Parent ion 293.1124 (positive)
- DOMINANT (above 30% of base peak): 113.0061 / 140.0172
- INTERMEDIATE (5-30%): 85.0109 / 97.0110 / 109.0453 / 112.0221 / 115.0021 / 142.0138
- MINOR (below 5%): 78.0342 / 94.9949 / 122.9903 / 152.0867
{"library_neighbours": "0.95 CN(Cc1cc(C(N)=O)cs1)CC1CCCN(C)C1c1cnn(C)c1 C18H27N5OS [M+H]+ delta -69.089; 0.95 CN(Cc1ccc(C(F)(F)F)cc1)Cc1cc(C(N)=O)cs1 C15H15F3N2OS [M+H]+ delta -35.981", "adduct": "[M+H]+", "candidate_formulas": "C9H17ClN6O3 (+0.2 ppm), C11H20ClF3O3 (-0.6 ppm), C15H17FN2OS (+1.9 ppm); 39 CHNOPSFCl formulas within 10 ppm", "formula": "C15H17FN2OS", "fragments": "140.0172 C6H6NOS+, 113.0061 C5H5OS+, 112.0221 C5H6NS+, 109.0453 C7H6F+, 97.0110 C5H5S+, 85.0109 C4H5S+", "groups": "amide, tertiary amine, benzene ring, thiophene, aryl fluoride", "smiles": "CCN(Cc1cccc(F)c1)Cc1cc(C(N)=O)cs1", "instrument": "Bruker timsTOF Pro 2", "collision_energy": "40 eV", "ccs": "168.5"}
